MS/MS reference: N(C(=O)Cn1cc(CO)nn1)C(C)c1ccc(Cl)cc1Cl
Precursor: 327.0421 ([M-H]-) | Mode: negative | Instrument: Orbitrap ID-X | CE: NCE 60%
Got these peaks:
* 40.019 -> 18
* 41.998 -> 100
* 52.019 -> 11
* 57.034 -> 10
* 66.034 -> 50
* 68.025 -> 46
* 97.040 -> 14
* 98.035 -> 56
* 108.033 -> 7
* 109.040 -> 10
* 135.056 -> 11
* 198.959 -> 18
